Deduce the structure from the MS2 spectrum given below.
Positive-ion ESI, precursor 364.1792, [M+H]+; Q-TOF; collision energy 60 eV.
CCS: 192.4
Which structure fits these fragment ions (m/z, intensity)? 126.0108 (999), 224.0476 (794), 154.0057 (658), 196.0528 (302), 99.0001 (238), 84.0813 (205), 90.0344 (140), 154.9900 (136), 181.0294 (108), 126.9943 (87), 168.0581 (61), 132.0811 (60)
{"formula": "C19H26ClN3O2", "smiles": "CC(C)C(=O)Nc1ccc(Cl)c(C(=O)N(CC2CCCN2)C2CC2)c1"}
